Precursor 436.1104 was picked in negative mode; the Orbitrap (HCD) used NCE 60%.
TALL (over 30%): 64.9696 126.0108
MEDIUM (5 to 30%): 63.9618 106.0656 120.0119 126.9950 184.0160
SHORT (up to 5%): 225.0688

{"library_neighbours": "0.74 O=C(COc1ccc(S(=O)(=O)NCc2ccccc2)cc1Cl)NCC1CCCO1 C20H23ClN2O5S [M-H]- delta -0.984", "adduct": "[M-H]-", "neutral_mass": "437.1176", "candidate_formulas": "C20H24ClN3O4S (+0.2 ppm), C17H27NO8S2 (-0.3 ppm), C10H21F6N5O5S (+2.1 ppm), C12H18F6N7O2P (+3.0 ppm); 121 CHNOPSFCl formulas within 5 ppm", "formula": "C20H24ClN3O4S", "groups": "amide, aniline nitrogen, sulfonamide, benzene ring, piperazine, aryl chloride", "smiles": "O=C(COc1ccc(Cl)cc1)NCCS(=O)(=O)N1CCN(c2ccccc2)CC1"}
